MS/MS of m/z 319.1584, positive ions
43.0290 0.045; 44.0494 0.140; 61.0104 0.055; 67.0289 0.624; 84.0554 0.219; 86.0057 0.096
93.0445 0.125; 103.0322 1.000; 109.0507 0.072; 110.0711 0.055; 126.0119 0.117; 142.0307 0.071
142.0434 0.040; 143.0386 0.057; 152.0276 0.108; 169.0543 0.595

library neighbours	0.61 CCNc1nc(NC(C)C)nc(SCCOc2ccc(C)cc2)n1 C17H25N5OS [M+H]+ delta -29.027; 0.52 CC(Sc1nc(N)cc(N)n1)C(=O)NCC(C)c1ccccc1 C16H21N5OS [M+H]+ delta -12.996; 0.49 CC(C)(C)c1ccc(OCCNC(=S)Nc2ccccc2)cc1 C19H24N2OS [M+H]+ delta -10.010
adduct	[M+H]+
candidate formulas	C16H22N4OS (-1.0 ppm), C10H21F3N4O4 (-1.2 ppm), C16H28ClO2P (-1.3 ppm), C11H25F2N2O4P (-2.8 ppm); 17 CHNOPSFCl formulas within 5 ppm
formula	C16H22N4OS
fragments	169.0543 C6H9N4S+, 152.0276 C6H6N3S+, 142.0307 C4H6N4S+, 126.0119 C4H4N3S+, 109.0507 C4H5N4+
rdbe	8
smiles	Cc1ccc(C(C)C)c(OCCSc2nc(N)cc(N)n2)c1
instrument	Orbitrap ID-X
collision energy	60% (normalized)
